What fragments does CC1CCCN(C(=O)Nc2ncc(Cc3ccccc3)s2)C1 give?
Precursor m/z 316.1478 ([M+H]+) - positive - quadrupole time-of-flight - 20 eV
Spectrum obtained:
m/z=316.1484 h=1.00 id=C17H22N3OS+; m/z=217.0435 h=0.86 id=C11H9N2OS+; m/z=126.0919 h=0.18 id=C7H12NO+; m/z=100.1123 h=0.52 id=C6H14N+
Ion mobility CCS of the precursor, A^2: 181.0
